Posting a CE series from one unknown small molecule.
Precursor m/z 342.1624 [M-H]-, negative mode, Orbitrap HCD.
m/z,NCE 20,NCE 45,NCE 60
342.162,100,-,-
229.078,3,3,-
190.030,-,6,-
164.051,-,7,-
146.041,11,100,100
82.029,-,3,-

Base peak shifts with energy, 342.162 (C19H21FN3O2-) first, then 146.041 (C9H5FN-) at the top of the ramp.
- Assign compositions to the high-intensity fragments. 146.041 C9H5FN-
- Top-ranked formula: C19H22FN3O2
- In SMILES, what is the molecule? O=C(NCC1CCN1C1CCOCC1)c1cc(F)c2ncccc2c1
